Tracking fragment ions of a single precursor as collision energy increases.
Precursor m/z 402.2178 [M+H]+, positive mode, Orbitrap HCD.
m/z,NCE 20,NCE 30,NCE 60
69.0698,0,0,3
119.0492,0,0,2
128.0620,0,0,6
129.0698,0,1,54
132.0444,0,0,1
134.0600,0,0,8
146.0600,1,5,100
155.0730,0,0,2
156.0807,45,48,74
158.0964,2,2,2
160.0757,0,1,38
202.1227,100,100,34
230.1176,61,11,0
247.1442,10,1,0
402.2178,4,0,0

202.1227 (C13H16NO+) is most intense at low collision energy but is overtaken by 146.0600 (C9H8NO+) at high collision energy.
Question: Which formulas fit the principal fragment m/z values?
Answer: 230.1176 C14H16NO2+, 202.1227 C13H16NO+, 160.0757 C10H10NO+, 156.0807 C11H10N+, 146.0600 C9H8NO+, 129.0698 C10H9+
Question: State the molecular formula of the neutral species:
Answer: C25H27N3O2
Question: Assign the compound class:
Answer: Organic acids and derivatives > Carboxylic acids and derivatives > Amino acids, peptides, and analogues
Question: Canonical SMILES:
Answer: CC(C)CC(C(=O)N1CCc2[nH]c3ccccc3c2C1)N1Cc2ccccc2C1=O
